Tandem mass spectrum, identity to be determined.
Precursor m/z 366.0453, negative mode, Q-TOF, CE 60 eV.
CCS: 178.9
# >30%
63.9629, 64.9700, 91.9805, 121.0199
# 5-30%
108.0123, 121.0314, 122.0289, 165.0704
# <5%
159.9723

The [M-H]- assignment implies a neutral mass of 366.0453 + 1.0073 = 367.0526 Da.
formula_candidates=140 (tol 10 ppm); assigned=C13H19Cl2N3O3S; error=+0.4 ppm; rdbe=5
MS2 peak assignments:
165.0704 C5H13N2O2S-, loss of C8H5Cl2NO
122.0289 C3H8NO2S-, loss of C10H10Cl2N2O
121.0199 C3H7NO2S-, loss of C10H11Cl2N2O
108.0123 C2H6NO2S-, loss of C11H12Cl2N2O
91.9805 CH2NO2S-, loss of C12H16Cl2N2O
64.9700 HO2S-, loss of C13H17Cl2N3O
63.9629 O2S-, loss of C13H18Cl2N3O
Annotation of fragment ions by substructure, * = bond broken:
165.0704 *N(CCC)S(=O)(=O)N(C)C
122.0289 *N(CCC)S(*)(=O)=O
121.0199 *N(CCC)S(*)(=O)=O
108.0123 *S(=O)(=O)N(C)C
Confirmed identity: N-(2,5-dichlorophenyl)-2-[(dimethylsulfamoyl)(propyl)amino]acetamide, C13H19Cl2N3O3S, CCCN(CC(=O)Nc1cc(Cl)ccc1Cl)S(=O)(=O)N(C)C
